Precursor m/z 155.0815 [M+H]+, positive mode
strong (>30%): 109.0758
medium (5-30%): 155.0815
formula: C7H10N2O2
precursor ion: C7H11N2O2+
neutral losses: CH2O2 (formic acid (or H2O + CO)) to 109.0758
smiles: Cc1cnn(C(C)C(=O)O)c1
instrument: Orbitrap ID-X
collision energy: NCE 20%
